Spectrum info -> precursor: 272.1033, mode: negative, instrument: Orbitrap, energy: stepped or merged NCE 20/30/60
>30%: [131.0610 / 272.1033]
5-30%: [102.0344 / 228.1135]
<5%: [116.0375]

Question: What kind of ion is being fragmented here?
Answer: [M-H]-
Question: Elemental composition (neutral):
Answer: C14H15N3O3
Question: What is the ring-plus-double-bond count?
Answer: 9
Question: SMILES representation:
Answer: N1(C(=O)c2nn(C)c3ccccc23)CCC(C(=O)O)C1
